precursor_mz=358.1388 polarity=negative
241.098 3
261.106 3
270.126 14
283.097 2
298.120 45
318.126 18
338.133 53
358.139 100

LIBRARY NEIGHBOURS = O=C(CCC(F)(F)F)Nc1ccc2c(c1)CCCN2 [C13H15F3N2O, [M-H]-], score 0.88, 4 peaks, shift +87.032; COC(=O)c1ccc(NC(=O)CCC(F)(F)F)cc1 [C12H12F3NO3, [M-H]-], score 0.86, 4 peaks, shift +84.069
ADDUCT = [M-H]-
NEUTRAL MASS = 359.1457
CANDIDATE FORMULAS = C16H20F3N3O3 (+1.1 ppm), C11H24ClF2N7S (-2.7 ppm), C14H25N5O2S2 (+3.1 ppm), C15H22FN3O6 (-8.9 ppm); 71 CHNOPSFCl formulas within 10 ppm
FORMULA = C16H20F3N3O3
FRAGMENTS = 338.133 C16H18F2N3O3-; 318.126 C16H17FN3O3-; 298.120 C16H16N3O3-
SMILES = Cn1cc(NC(=O)C2C3CCC(CC3)C2C(F)(F)F)c(=O)n(C)c1=O
INSTRUMENT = Bruker timsTOF Pro 2
COLLISION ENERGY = 20 eV
CCS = 182.8
